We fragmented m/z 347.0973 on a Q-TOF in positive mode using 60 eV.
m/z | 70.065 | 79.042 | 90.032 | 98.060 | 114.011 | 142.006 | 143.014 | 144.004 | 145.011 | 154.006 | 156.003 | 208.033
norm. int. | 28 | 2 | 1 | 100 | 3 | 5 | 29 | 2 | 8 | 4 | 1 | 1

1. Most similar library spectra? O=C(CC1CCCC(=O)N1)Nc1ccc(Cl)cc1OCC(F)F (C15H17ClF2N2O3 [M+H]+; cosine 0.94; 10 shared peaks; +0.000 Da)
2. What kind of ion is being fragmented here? [M+H]+
3. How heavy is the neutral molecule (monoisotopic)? 346.0896
4. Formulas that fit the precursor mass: C17H21Cl2FO2 (-0.7 ppm), C15H17ClF2N2O3 (+1.3 ppm), C9H17F6N2O3P (+5.6 ppm), C15H17ClF6 (-6.6 ppm), C10H22N2O7S2 (+9.2 ppm); 100 CHNOPSFCl formulas within 10 ppm
5. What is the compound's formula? C15H17ClF2N2O3
6. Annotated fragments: 154.006 C7H5ClNO+, 142.006 C6H5ClNO+, 98.060 C5H8NO+, 70.065 C4H8N+
7. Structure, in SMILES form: O=C(CC1CCCC(=O)N1)Nc1cccc(Cl)c1OCC(F)F
8. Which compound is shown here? N-[3-chloro-2-(2,2-difluoroethoxy)phenyl]-2-(6-oxopiperidin-2-yl)acetamide
